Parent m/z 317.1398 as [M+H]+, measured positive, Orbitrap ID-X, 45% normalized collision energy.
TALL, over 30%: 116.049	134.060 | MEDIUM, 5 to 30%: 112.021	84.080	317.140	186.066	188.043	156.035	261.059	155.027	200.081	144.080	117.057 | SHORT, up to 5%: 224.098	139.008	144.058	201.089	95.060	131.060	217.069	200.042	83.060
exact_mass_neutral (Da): 316.1324. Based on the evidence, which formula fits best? C19H16N4O. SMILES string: N#Cc1ccccc1Cn1nc(C2CC2)n(-c2ccccc2)c1=O.
